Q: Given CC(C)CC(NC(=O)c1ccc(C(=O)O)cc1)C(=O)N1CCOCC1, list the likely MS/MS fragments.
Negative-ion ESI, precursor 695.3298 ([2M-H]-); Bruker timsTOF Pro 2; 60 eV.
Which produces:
+++ (> 30 %): m/z 303.1728
++ (5–30 %): m/z 259.1457; 214.1099; 82.0667
Ion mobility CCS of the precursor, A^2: 268.3
